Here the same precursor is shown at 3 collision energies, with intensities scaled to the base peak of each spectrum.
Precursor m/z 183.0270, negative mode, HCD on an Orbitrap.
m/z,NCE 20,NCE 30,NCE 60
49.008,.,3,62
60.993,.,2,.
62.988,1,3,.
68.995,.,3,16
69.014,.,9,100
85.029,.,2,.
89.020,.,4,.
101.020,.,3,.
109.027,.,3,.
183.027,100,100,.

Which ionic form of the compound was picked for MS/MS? [M-H]-. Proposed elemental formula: C6H7F3O3. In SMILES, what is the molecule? FC(F)(F)C1OCCC1C(=O)O.
